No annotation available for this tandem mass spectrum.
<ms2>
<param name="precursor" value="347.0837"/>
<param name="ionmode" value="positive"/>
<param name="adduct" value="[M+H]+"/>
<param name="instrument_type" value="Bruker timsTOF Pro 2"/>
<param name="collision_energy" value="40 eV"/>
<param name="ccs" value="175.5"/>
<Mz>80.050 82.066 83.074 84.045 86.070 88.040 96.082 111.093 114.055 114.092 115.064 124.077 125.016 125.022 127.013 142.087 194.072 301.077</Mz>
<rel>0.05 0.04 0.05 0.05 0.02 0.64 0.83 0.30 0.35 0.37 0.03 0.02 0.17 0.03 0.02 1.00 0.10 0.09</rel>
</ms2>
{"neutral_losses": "CH2O2 (formic acid (or H2O + CO)) to 301.077", "formula": "C14H19ClN2O4S", "smiles": "Cc1cccc(Cl)c1S(=O)(=O)NC1CCN(CC(=O)O)CC1", "name": "2-[4-(2-chloro-6-methylbenzenesulfonamido)piperidin-1-yl]acetic acid"}
